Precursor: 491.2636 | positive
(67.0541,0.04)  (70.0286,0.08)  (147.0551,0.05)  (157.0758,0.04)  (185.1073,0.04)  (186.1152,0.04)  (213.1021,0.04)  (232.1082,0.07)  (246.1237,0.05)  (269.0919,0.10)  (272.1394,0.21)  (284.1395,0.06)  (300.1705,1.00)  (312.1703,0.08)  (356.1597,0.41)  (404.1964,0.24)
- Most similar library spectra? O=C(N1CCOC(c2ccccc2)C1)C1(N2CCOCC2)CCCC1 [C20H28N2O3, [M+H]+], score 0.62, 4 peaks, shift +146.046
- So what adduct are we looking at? [M+H]+
- What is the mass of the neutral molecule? 490.2580
- Formulas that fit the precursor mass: C20H39Cl2F3N6 (-0.4 ppm), C22H38F4O7 (+2.0 ppm), C28H34N4O4 (-3.4 ppm), C25H43FO4S2 (-4.8 ppm); 94 CHNOPSFCl formulas within 5 ppm
- What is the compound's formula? C28H34N4O4
- how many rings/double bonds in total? 14
- Elucidated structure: CC(C)c1ccc(NC(=O)CN2C(=O)C3CCCCN3c3ccc(C(=O)N4CCOCC4)cc32)cc1
- Instrument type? Orbitrap ID-X, MSn scans merged into one pseudo-MS2
- CE: NCE 20/30/40/60 merged
